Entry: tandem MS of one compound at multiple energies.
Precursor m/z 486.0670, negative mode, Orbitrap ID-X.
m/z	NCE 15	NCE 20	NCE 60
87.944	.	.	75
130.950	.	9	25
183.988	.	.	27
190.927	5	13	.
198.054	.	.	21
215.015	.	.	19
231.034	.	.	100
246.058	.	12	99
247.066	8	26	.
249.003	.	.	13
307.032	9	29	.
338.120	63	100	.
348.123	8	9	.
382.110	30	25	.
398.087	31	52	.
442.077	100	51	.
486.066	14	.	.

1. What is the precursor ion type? [M-H]-
2. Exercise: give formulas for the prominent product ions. 442.077 C22H20NO5S2-, 398.087 C21H20NO3S2-, 382.110 C21H20NO4S-
3. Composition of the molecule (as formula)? C23H21NO7S2
4. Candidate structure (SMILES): COc1cc(C2c3sc(=O)[nH]c3SCC2(CC(=O)O)C(=O)O)ccc1OCc1ccccc1
